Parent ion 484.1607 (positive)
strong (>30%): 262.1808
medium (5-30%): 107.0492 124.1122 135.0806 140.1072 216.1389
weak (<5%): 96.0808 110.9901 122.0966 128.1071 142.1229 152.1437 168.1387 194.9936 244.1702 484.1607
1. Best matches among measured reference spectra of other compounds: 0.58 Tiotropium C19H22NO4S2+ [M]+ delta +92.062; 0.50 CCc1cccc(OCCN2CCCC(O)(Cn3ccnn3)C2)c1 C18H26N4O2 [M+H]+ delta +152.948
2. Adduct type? [M]+
3. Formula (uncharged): C26H30NO4S2+
4. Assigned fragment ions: 262.1808 C16H24NO2+, 216.1389 C14H18NO+, 124.1122 C8H14N+
5. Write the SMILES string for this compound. O=C(OC1C[N+]2(CCCOc3ccccc3)CCC1CC2)C(O)(c1cccs1)c1cccs1
6. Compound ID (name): Aclidinium
7. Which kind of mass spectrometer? Orbitrap ID-X
8. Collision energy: 45% (normalized)
